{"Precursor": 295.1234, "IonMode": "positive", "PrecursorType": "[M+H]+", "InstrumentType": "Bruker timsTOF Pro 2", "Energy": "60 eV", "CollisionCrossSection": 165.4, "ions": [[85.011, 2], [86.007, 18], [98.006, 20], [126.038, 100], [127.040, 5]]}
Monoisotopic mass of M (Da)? 294.1150. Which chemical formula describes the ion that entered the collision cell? C13H19N4O2S+. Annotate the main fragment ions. 126.038 C6H8NS+; 86.007 C3H4NS+. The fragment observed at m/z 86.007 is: C3H4NS+. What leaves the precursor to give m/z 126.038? C7H11N3O2. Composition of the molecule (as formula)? C13H18N4O2S. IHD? 7. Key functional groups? urea, thiazole. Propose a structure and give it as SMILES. CCc1onc(C)c1NC(=O)NC(C)(C)c1nccs1. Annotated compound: 3-(5-ethyl-3-methyl-1,2-oxazol-4-yl)-1-[2-(1,3-thiazol-2-yl)propan-2-yl]urea.
